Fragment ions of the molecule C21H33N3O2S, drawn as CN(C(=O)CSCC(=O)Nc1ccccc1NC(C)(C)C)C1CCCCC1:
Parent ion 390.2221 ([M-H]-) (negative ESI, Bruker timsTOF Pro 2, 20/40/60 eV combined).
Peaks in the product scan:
390.222 100
356.235 33
235.091 56
205.134 40
189.103 31
163.124 85
147.092 15
145.041 82
133.040 14
131.062 28
107.061 51
106.054 34
Collision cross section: 193.7
